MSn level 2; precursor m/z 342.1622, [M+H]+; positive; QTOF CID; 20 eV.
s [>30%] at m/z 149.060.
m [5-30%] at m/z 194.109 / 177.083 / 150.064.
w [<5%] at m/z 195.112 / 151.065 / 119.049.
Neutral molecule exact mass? 341.1540
Possible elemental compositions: C19H20FN3O2 (+2.8 ppm), C9H18F3N9O2 (+4.0 ppm), C22H19N3O (+6.2 ppm), C16H21F6N (-8.5 ppm); 44 CHNOPSFCl formulas within 10 ppm
State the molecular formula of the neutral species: C19H20FN3O2
Which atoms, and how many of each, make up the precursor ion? C19H21FN3O2+
Translate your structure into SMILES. CCn1c(CNC(C)c2ccc3c(c2)OCO3)nc2cc(F)ccc21
Compound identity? [1-(1,3-dioxaindan-5-yl)ethyl][(1-ethyl-5-fluoro-1H-1,3-benzodiazol-2-yl)methyl]amine
